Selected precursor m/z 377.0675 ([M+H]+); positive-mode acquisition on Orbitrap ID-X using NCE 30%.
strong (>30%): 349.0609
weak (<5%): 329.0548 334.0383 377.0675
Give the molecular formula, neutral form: C17H11F3N4OS
Write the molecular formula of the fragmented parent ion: C17H12F3N4OS+
Proposed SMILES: Cc1cc(C)c2c(n1)sc1c(=O)n(-c3cccc(C(F)(F)F)c3)nnc12
